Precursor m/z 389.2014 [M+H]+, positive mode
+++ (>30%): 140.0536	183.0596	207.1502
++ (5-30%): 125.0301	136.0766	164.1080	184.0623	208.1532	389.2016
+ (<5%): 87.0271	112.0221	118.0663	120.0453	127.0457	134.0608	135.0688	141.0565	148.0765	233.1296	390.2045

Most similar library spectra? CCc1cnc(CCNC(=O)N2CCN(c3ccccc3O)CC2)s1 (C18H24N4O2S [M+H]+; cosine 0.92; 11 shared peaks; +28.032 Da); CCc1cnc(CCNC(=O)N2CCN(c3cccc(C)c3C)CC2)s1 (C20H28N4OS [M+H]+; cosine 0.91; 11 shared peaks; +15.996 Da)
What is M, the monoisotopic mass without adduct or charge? 388.1933
Candidate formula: C20H28N4O2S
List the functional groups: aniline nitrogen; urea; benzene ring; piperazine; thiazole
Enter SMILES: CCOc1ccccc1N1CCN(C(=O)NCCc2ncc(CC)s2)CC1
What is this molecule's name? 4-(2-ethoxyphenyl)-N-[2-(5-ethyl-1,3-thiazol-2-yl)ethyl]piperazine-1-carboxamide
MS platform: Bruker timsTOF Pro 2
Collision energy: 20/40/60 eV combined
CCS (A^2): 202.7
